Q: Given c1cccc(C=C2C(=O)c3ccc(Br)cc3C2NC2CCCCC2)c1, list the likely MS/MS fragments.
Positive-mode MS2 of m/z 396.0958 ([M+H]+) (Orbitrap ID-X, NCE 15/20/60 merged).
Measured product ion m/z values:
> productMz 189.0700; i 15; label C15H9+
> productMz 190.0778; i 24; label C15H10+
> productMz 217.0651; i 4; label C16H9O+
> productMz 218.0728; i 100; label C16H10O+
> productMz 296.9916; i 62; label C16H10BrO+
